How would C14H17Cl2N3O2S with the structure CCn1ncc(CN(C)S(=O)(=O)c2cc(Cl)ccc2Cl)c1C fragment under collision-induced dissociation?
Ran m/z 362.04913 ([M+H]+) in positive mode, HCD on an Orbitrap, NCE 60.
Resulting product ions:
241.10785|5.4; 208.92226|21.5; 199.08614|3.8; 172.96645|86.0; 162.97078|7.8; 152.11775|13.8; 140.08139|4.4; 128.00192|8.8; 126.99409|6.9; 124.09903|31.7; 123.09125|67.5; 109.07558|100.0; 108.08036|4.2; 105.03308|16.0; 97.08817|4.1; 96.08034|10.5; 95.05995|32.3; 83.07253|3.4; 82.06471|29.6; 68.04909|9.1
